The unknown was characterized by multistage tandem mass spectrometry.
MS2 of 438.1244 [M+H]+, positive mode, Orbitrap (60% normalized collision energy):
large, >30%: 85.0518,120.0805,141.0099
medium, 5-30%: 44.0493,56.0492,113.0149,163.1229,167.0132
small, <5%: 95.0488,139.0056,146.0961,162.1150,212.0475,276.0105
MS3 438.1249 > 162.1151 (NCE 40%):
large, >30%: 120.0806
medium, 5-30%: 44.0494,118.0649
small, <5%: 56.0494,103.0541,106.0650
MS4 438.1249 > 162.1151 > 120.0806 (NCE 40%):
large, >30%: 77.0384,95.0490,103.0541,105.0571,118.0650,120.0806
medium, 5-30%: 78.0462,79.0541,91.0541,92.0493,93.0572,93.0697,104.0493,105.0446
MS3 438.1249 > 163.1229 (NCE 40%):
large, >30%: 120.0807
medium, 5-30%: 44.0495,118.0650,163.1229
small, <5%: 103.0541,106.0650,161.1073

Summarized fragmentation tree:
C20H25ClN3O4S+ -(C10H11ClNO4S)-> C10H14N2+ -(C2H4N)-> C8H10N+
C20H25ClN3O4S+ -(C10H10ClNO4S)-> C10H15N2+
1. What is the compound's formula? C20H24ClN3O4S
2. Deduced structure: O=C(COc1ccc(Cl)cc1)NCCS(=O)(=O)N1CCN(c2ccccc2)CC1
